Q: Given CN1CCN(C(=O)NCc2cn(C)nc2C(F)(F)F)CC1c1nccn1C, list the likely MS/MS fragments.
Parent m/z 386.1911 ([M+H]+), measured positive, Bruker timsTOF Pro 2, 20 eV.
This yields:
m/z 83.061|36, 99.092|10, 141.090|4, 181.145|100, 207.124|6, 261.132|2, 304.139|46, 386.192|68.
CCS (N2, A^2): 181.5
